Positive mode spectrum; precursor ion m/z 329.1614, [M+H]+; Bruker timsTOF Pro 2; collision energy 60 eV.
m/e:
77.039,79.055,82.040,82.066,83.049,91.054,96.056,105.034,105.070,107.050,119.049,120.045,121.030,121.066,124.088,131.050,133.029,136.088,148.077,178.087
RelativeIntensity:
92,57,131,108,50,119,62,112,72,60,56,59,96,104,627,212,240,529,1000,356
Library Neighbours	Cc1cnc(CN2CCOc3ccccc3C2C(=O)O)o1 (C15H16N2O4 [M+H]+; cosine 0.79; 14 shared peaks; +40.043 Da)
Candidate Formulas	C16H28Cl2F2 (+1.6 ppm), C17H20N4O3 (+1.8 ppm), C16H25ClN2O3 (-3.8 ppm); 45 CHNOPSFCl formulas within 10 ppm
Formula	C17H20N4O3
Precursor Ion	C17H21N4O3+
Fragments	148.077 C9H10NO+; 136.088 C7H10N3+; 124.088 C6H10N3+
Smiles	O=C(O)C1c2ccccc2OCCN1Cc1nnc2n1CCCC2
